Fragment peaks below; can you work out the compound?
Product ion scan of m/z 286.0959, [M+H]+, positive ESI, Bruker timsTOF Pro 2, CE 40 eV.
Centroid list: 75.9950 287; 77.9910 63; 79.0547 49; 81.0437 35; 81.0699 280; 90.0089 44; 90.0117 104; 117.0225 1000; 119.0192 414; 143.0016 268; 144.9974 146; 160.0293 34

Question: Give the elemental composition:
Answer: C12H16ClN3O3
Question: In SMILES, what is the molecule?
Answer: Cn1ncc(Cl)c1C(=O)NC1CCC(C(=O)O)CC1
